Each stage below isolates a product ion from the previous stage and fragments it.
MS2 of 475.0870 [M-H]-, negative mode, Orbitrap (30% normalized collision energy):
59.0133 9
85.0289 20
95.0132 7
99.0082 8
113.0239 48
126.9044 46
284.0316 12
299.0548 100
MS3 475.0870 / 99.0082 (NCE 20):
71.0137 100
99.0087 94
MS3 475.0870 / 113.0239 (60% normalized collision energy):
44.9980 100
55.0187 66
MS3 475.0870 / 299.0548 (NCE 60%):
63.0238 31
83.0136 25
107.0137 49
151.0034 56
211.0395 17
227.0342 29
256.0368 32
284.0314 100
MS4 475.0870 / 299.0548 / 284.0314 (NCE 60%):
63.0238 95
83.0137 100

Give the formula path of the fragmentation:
C22H19O12-, minus C18H16O9 gives C4H3O3-
C22H19O12-, minus C17H14O9 gives C5H5O3-
C22H19O12-, minus C6H8O6 gives C16H11O6-, minus CH3 gives C15H8O6-
MolecularFormula: C22H20O12. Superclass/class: Phenylpropanoids and polyketides > Flavonoids > Flavonoid glycosides. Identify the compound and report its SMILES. COc1ccc(-c2cc(=O)c3c(O)cc(OC4OC(C(=O)O)C(O)C(O)C4O)cc3o2)cc1O. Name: DiosMetin 7-O-beta-D-Glucuronide.
